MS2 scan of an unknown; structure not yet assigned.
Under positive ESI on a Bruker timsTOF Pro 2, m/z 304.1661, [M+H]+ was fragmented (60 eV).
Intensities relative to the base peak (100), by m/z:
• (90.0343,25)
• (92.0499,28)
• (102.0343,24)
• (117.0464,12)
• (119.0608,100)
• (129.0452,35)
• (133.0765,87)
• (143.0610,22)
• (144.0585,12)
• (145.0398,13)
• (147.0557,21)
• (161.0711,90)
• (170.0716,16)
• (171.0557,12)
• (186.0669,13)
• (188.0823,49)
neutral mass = 303.1583
precursor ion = C16H22N3O3+
fragments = 161.0711 C9H9N2O+, 133.0765 C8H9N2+, 119.0608 C7H7N2+
formula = C16H21N3O3
rdbe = 8
groups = methoxy; aniline nitrogen; benzene ring; morpholine
smiles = CCn1c(=O)c(N2CCOC(COC)C2)nc2ccccc21
